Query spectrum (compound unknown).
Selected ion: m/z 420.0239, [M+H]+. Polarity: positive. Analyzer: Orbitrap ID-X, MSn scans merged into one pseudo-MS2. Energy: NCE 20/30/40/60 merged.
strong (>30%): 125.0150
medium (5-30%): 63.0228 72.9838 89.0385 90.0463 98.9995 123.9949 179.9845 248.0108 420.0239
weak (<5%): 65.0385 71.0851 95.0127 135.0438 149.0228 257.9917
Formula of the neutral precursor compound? C18H14ClN3O3S2. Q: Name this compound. N-{5-[(2-chlorobenzyl)sulfanyl]-1,3,4-thiadiazol-2-yl}-2,3-dihydro-1,4-benzodioxine-2-carboxamide. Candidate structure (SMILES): O1c2ccccc2OCC1C(=O)Nc1nnc(SCc2ccccc2Cl)s1.
